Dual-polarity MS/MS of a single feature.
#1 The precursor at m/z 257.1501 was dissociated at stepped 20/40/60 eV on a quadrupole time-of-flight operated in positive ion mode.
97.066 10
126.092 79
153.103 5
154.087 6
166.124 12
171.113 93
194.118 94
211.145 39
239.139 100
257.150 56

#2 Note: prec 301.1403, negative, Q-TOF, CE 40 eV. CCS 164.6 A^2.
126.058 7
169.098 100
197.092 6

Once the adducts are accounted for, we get 256.1428 from 257.1501 as [M+H]+; 256.1421 from 301.1403 as [M+HCOO]-.
Question: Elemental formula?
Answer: C12H20N2O4
Question: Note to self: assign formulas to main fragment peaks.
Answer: from the [M+H]+ precursor, 239.139 C12H19N2O3+; 211.145 C11H19N2O2+; 194.118 C11H16NO2+; 171.113 C8H15N2O2+; 126.092 C7H12NO+
Question: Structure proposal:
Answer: CC(C)(O)C(=O)N1CC2COCCC2(C(N)=O)C1
Question: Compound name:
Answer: (3aR,7aR)-2-(2-hydroxy-2-methylpropanoyl)-octahydropyrano[3,4-c]pyrrole-7a-carboxamide
